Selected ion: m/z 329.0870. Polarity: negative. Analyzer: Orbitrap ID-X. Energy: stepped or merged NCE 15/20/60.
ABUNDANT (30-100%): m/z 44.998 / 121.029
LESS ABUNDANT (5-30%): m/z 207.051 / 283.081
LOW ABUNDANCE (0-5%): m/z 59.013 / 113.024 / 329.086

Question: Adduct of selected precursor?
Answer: [M+HCOO]-
Question: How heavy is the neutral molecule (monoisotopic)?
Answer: 284.0896
Question: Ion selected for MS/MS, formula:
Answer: C14H17O9-
Question: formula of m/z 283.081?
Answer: C13H15O7-
Question: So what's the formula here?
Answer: C13H16O7
Question: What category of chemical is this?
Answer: Organooxygen compounds / Carbohydrates and carbohydrate conjugates
Question: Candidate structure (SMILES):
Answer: O=C(OC1OC(CO)C(O)C(O)C1O)c1ccccc1
Question: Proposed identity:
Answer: periplanetin
Question: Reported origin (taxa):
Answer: Cydonia oblonga, Chaenomeles sinensis, Prunus serotina, Prunus laurocerasus
